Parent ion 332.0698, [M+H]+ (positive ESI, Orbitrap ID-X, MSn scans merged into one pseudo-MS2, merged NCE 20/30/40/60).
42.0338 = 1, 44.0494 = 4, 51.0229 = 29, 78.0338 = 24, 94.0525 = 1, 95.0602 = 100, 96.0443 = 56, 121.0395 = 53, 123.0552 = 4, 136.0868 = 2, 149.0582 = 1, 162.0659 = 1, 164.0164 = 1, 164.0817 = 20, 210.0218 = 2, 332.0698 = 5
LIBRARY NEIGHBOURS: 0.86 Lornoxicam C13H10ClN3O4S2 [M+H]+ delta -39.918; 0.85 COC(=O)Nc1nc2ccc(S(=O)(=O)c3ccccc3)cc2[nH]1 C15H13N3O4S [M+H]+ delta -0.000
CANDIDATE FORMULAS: C15H13N3O4S (-0.5 ppm), C14H15ClFNO5 (+0.7 ppm), C13H7F2N7O2 (-1.2 ppm), C7H13Cl2F2N9 (-4.2 ppm); 42 CHNOPSFCl formulas within 5 ppm
FORMULA: C15H13N3O4S
CLASS: Organoheterocyclic compounds / Benzothiazines
NAME: piroxicam
SMILES: CN1C(C(=O)Nc2ccccn2)=C(O)c2ccccc2S1(=O)=O
